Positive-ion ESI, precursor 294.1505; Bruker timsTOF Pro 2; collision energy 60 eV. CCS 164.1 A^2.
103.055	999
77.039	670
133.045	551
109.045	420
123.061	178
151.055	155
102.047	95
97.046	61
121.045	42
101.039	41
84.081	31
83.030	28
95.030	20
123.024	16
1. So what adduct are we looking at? [M+H]+
2. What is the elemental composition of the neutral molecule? C16H20FNO3
3. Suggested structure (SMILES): CCc1ccc(F)cc1C(=O)N1CCCCC1CC(=O)O
